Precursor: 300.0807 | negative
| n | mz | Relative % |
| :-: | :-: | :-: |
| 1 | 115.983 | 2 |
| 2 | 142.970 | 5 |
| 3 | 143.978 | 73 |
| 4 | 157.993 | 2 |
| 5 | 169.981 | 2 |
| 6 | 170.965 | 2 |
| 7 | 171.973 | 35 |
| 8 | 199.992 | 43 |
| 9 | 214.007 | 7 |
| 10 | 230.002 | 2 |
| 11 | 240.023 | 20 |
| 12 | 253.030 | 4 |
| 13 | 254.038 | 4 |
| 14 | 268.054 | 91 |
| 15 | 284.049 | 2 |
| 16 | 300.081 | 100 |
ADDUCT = [M-H]-
CANDIDATE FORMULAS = C14H17ClFNO3 (-0.4 ppm), C10H15F4N3OS (+2.6 ppm), C14H20ClNO2S (-7.8 ppm); 43 CHNOPSFCl formulas within 10 ppm
FORMULA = C14H17ClFNO3
FRAGMENTS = 268.054 C13H12ClFNO2-, 240.023 C11H8ClFNO2-, 199.992 C8H4ClFNO2-, 171.973 C7H2ClFO2-, 143.978 C6H2ClFO-
NEUTRAL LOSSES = CH4O (methanol) to 268.054
SMILES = COC1CN(C(=O)c2cc(F)c(O)c(Cl)c2)CCC1C
INSTRUMENT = Bruker timsTOF Pro 2
COLLISION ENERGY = 40 eV
CCS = 181.0
